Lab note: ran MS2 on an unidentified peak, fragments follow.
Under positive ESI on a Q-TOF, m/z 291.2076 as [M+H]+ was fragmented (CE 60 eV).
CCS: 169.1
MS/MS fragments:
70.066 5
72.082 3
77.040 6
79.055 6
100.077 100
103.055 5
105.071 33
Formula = C17H26N2O2
Groups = amide; tertiary amine; benzene ring; morpholine
Smiles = CCC(Cc1ccc(C)cc1)NC(=O)CN1CCOCC1
Name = N-[1-(4-methylphenyl)butan-2-yl]-2-(morpholin-4-yl)acetamide
